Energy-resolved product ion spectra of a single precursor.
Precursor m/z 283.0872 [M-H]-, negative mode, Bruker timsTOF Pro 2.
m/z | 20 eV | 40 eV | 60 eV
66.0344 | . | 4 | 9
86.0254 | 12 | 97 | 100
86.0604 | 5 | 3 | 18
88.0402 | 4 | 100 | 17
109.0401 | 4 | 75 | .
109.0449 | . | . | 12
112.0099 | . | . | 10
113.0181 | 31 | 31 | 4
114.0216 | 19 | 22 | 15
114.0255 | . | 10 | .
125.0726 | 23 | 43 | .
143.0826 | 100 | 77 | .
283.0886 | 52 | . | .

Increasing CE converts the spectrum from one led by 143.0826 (C6H11N2O2-) to one led by 86.0254 (C3H4NO2-).
Molecular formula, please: C11H16N4O3S
Report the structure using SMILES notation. CNC(=O)C1CN(C(=O)Nc2nc(C)cs2)CCO1
